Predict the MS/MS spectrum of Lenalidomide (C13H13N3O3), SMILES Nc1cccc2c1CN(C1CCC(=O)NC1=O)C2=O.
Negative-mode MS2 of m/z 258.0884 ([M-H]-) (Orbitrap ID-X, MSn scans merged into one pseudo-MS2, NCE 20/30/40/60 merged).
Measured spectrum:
<pre>
[213.066,100]
[258.087,38]
[187.050,15]
[212.058,12]
[241.061,6]
[41.998,5]
[145.040,5]
[167.061,5]
[185.071,5]
[70.029,5]
[159.056,5]
[117.046,4]
[112.040,2]
[169.040,2]
</pre>
